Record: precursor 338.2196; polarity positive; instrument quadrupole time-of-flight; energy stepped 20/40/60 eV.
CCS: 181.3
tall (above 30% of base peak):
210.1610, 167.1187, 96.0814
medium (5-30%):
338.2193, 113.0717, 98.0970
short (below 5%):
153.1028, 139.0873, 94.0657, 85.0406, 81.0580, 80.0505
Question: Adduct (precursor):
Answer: [M+H]+
Question: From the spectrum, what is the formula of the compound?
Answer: C16H27N5O3
Question: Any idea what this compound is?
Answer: 1-ethyl-3-(1-{[3-(2-methoxyethyl)-1,2,4-oxadiazol-5-yl]methyl}piperidin-4-yl)imidazolidin-2-one
Question: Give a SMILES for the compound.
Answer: CCN1CCN(C2CCN(Cc3nc(CCOC)no3)CC2)C1=O
